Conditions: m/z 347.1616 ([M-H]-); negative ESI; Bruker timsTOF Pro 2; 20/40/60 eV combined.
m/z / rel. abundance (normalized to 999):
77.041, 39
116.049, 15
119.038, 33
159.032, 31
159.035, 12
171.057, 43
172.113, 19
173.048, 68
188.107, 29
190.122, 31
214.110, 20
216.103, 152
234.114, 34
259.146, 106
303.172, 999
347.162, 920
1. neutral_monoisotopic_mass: 348.1685
2. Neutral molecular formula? C18H24N2O5
3. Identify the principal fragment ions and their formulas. 303.172 C17H23N2O3-, 259.146 C15H19N2O2-, 216.103 C13H14NO2-
4. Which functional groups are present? carboxylic acid, amide, benzene ring, morpholine
5. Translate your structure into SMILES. CC(C)CC(NC(=O)c1ccc(C(=O)O)cc1)C(=O)N1CCOCC1
